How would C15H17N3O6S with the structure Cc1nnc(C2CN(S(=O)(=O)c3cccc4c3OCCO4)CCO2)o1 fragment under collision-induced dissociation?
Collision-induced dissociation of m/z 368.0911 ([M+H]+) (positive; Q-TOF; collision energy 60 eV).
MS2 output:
	x:77.0392 int:4 assignment:C6H5+
	x:79.0183 int:6 assignment:C5H3O+
	x:107.0131 int:100 assignment:C6H3O2+
	x:135.0444 int:9 assignment:C8H7O2+
	x:183.0117 int:3 assignment:C8H7O3S+
CCS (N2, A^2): 175.9
